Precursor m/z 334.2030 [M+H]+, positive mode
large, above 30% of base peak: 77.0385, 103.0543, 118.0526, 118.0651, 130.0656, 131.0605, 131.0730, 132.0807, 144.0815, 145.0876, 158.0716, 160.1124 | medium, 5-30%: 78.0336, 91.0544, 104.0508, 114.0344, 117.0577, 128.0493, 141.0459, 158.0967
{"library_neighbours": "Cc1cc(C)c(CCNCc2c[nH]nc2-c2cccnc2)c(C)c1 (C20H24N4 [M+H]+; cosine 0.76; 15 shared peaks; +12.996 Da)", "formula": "C20H23N5", "groups": "secondary amine; aniline nitrogen; benzene ring; pyridine; pyrazole", "name": "[(1-methyl-1,2,3,4-tetrahydroquinolin-3-yl)methyl]({[3-(pyridin-3-yl)-1H-pyrazol-4-yl]methyl})amine", "smiles": "CN1CC(CNCc2c[nH]nc2-c2cccnc2)Cc2ccccc21", "instrument": "Bruker timsTOF Pro 2", "collision_energy": "60 eV", "ccs": "176.5"}
